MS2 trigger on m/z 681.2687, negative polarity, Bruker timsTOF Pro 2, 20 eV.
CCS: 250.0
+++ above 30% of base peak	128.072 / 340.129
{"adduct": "[2M-H]-", "formula": "C18H19N3O4", "fragments": "340.129 C18H18N3O4-, 128.072 C6H10NO2-", "groups": "carboxylic acid; urea; benzene ring; pyridine; piperidine", "smiles": "O=C(O)C1CCN(C(=O)Nc2cccc(Oc3ccccn3)c2)CC1"}
